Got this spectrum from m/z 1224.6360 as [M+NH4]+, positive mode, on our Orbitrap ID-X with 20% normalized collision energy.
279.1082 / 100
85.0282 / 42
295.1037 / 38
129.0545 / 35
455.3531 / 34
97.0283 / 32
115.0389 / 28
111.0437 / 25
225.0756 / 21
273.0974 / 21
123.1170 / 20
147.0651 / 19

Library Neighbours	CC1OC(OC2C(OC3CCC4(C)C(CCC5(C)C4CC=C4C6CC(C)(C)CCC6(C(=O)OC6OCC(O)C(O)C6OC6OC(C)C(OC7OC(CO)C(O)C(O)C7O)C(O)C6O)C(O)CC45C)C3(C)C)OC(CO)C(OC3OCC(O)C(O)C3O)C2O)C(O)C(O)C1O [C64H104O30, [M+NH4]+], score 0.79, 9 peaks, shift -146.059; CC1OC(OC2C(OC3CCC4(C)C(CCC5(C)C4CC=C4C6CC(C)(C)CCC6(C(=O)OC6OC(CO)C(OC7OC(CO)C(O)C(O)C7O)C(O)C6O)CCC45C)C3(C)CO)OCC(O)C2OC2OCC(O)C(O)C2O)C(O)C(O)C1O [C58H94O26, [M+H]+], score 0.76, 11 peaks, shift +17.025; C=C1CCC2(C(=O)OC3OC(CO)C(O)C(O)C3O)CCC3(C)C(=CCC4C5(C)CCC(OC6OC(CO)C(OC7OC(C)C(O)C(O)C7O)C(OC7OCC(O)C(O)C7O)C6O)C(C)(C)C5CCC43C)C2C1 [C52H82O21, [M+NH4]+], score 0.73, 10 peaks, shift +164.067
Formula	C58H94O26
Fragments	455.3531 C30H47O3+; 129.0545 C6H9O3+; 115.0389 C5H7O3+; 97.0283 C5H5O2+; 85.0282 C4H5O2+
Np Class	Terpenoids > Triterpenoids > Oleanane triterpenoids
Groups	alcohol, glycoside, steroid-type tetracycle
Name	Jujuboside A
Smiles	CC(C)=CC1CC(C)(O)C2C3CCC4C5(C)CCC(OC6OCC(O)C(OC7OC(COC8OC(CO)C(O)C(O)C8O)C(O)C(O)C7OC7OCC(O)C(O)C7O)C6OC6OC(C)C(O)C(O)C6O)C(C)(C)C5CCC4(C)C34COC2(C4)O1
Main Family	Rhamnaceae
